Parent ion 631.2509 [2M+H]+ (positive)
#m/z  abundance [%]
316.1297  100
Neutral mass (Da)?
315.1219
Neutral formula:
C16H17N3O4
Label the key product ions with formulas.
316.1297 C16H18N3O4+
MS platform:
Bruker timsTOF Pro 2
Energy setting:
20 eV
CCS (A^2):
233.3
